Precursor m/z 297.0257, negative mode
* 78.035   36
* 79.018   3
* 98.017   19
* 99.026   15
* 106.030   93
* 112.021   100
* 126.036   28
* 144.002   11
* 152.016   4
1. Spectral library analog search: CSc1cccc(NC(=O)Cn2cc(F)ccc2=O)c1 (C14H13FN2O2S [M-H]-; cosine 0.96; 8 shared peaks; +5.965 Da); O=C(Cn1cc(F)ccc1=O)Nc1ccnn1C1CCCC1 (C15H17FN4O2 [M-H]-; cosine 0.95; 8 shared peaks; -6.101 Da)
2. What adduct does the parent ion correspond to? [M-H]-
3. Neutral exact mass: 298.0321
4. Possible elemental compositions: C8H15ClN4O2S2 (+1.6 ppm), C13H6N4O5 (-2.8 ppm), C13H9ClF2N2O2 (+3.1 ppm), C11H17ClFO2PS (-10.0 ppm); 67 CHNOPSFCl formulas within 10 ppm
5. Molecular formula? C13H9ClF2N2O2
6. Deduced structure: O=C(Cn1cc(F)ccc1=O)Nc1ccc(F)cc1Cl
7. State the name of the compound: N-(2-chloro-4-fluorophenyl)-2-(5-fluoro-2-oxo-1,2-dihydropyridin-1-yl)acetamide
8. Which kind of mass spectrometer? Bruker timsTOF Pro 2
9. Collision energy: 40 eV
10. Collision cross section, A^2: 160.3
